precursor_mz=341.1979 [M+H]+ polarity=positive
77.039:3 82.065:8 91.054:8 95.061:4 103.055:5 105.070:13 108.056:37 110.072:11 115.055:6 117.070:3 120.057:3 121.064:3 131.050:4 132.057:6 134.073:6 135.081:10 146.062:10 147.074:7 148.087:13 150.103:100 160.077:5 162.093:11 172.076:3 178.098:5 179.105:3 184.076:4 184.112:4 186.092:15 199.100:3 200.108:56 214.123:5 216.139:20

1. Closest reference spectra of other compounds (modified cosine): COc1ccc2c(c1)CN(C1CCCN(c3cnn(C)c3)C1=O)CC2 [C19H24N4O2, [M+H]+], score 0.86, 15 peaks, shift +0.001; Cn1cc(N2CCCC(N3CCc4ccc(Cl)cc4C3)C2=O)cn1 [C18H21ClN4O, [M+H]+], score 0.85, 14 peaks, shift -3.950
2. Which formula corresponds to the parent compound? C19H24N4O2
3. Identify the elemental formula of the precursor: C19H25N4O2+
4. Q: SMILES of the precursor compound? COc1cccc2c1CCN(C1CCCN(c3cnn(C)c3)C1=O)C2
5. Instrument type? Bruker timsTOF Pro 2
6. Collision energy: 60 eV
7. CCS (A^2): 186.3
